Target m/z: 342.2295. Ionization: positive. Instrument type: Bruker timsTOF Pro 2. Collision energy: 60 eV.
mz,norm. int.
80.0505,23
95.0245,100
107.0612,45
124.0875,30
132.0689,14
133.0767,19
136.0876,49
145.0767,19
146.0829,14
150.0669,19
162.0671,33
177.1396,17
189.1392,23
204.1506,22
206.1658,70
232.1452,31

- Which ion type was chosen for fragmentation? [M+H]+
- Calc. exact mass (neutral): 341.2216
- Report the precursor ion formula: C19H28N5O+
- What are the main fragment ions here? 232.1452 C13H18N3O+, 206.1658 C12H20N3+, 189.1392 C12H17N2+, 162.0671 C8H8N3O+, 136.0876 C7H10N3+, 124.0875 C6H10N3+, 107.0612 C6H7N2+, 95.0245 C4H3N2O+
- Composition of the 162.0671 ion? C8H8N3O+
- Which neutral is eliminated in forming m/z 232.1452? C6H10N2
- Molecular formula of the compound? C19H27N5O
- How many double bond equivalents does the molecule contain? 9
- Groups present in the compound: amide, aniline nitrogen, pyridine, pyrazole
- Structure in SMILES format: CC(C)n1nccc1C(=O)NCc1ccnc(N2CCCCCC2)c1
- Compound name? N-{[2-(azepan-1-yl)pyridin-4-yl]methyl}-1-(propan-2-yl)-1H-pyrazole-5-carboxamide
